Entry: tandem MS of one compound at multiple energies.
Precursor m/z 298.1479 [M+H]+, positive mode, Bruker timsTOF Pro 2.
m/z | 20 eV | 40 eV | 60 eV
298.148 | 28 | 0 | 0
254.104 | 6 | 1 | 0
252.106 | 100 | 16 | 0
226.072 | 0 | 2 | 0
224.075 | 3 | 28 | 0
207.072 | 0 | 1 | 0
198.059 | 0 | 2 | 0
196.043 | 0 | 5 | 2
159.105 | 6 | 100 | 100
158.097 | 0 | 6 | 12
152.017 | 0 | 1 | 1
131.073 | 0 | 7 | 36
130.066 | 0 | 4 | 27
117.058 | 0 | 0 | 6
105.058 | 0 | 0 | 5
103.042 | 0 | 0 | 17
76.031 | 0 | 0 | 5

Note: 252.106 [C13H18NO2S+] is the top peak at low CE, replaced by 159.105 [C11H13N+] once the energy is high.
1. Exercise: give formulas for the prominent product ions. 252.106 C13H18NO2S+, 224.075 C11H14NO2S+, 159.105 C11H13N+, 158.097 C11H12N+, 131.073 C9H9N+, 130.066 C9H8N+, 103.042 C7H5N+
2. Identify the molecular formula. C15H23NO3S
3. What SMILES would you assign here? CCOC1CCCN(c2ccc(S(=O)(=O)CC)cc2)C1
